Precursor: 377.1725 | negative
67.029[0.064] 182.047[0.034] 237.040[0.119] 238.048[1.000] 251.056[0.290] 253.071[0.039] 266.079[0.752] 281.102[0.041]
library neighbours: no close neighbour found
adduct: [M-H]-
candidate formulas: C10H28FN6O6P (+1.5 ppm), C20H22N6O2 (-1.7 ppm), C28H23F (+3.7 ppm), C15H30F3O5P (+3.9 ppm); 44 CHNOPSFCl formulas within 5 ppm
formula: C20H22N6O2
fragments: 281.102 C15H13N4O2-, 266.079 C14H10N4O2-, 253.071 C13H9N4O2-, 251.056 C13H7N4O2-, 67.029 C3H3N2-
smiles: CCn1nccc1C(=O)Nc1cc(-c2cc3c(OC)cccc3n2CC)[nH]n1
instrument: Orbitrap ID-X
collision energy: NCE 60%
